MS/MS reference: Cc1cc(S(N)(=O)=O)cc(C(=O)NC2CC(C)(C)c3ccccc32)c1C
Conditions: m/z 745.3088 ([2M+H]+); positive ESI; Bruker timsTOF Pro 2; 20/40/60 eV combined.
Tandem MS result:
ion 140.107: 4
ion 145.102: 100
ion 148.076: 5
ion 212.037: 10
ion 229.065: 29
ion 373.158: 67
